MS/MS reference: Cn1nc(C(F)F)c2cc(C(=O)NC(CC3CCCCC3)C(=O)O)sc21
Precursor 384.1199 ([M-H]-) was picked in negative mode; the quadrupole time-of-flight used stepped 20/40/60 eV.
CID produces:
strong (>30%): 187.0151 215.0105 340.1312 384.1205
medium (5-30%): 94.0103 149.0188 167.0091 169.0242 189.0310 196.0987
weak (<5%): 74.0044 76.0197 263.1224
Collision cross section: 198.6
